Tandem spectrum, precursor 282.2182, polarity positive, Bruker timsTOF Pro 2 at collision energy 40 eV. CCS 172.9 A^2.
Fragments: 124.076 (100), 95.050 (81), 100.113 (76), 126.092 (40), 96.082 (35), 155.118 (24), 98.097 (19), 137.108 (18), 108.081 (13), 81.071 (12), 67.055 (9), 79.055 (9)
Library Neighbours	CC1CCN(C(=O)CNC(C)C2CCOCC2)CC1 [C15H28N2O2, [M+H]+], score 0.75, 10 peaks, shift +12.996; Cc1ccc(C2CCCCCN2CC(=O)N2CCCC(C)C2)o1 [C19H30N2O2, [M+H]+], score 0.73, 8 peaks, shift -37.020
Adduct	[M+H]+
Candidate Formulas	C8H27N9S (-0.3 ppm), C12H28FN3O3 (-1.9 ppm), C15H27N3O2 (+2.1 ppm), C8H24FN9O (+7.6 ppm); 5 CHNOPSFCl formulas within 10 ppm
Formula	C15H27N3O2
Smiles	CNC(=O)C1CCCC1NCC(=O)N1CCCCCC1
Name	2-{[2-(azepan-1-yl)-2-oxoethyl]amino}-N-methylcyclopentane-1-carboxamide
